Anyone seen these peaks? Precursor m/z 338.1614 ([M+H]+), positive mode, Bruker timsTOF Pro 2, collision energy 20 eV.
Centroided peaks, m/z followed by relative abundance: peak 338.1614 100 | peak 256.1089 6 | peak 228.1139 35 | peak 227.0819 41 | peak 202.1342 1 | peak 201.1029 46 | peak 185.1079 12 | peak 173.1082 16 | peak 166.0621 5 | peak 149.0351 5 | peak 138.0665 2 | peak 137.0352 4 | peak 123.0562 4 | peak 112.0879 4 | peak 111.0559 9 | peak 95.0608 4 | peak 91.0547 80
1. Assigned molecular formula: C18H19N5O2
2. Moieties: urea; benzene ring; pyridine; pyrazole
3. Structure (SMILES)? Cn1nccc1CNC(=O)Nc1ccnc(OCc2ccccc2)c1
4. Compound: 1-[2-(benzyloxy)pyridin-4-yl]-3-[(1-methyl-1H-pyrazol-5-yl)methyl]urea
